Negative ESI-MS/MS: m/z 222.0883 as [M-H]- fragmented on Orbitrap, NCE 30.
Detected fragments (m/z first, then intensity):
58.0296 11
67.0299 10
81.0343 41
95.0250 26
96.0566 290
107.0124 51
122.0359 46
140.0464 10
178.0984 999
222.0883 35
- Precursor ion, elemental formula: C10H12N3O3-
- Exercise: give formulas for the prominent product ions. 178.0984 C9H12N3O-, 122.0359 C5H4N3O-, 107.0124 C4HN3O-, 96.0566 C4H6N3-, 81.0343 C5H5O-
- Which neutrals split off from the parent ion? CO2 (carbon dioxide) to 178.0984
- What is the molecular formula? C10H13N3O3
- how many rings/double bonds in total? 6
- Structure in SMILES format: c1c(N2CC(C(=O)O)CCC2=O)cnn1C
